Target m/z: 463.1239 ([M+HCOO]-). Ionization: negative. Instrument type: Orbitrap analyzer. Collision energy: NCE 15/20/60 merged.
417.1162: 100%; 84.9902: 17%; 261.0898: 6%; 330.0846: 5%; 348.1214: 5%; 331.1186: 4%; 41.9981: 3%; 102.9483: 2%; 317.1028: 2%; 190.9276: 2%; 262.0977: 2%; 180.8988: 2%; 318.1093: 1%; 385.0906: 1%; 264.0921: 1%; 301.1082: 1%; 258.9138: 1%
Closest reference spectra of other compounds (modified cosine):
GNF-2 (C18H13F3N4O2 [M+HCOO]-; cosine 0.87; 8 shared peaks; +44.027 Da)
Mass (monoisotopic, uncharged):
418.1253
Elemental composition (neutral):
C20H17F3N4O3
Which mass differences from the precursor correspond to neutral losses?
CH2O2 (formic acid from the adduct) to 417.1162
List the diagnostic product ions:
41.9981 = cyanate
Compound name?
GNF-5
Report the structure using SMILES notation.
c1(Nc2ccc(OC(F)(F)F)cc2)cc(-c2cccc(C(=O)NCCO)c2)ncn1
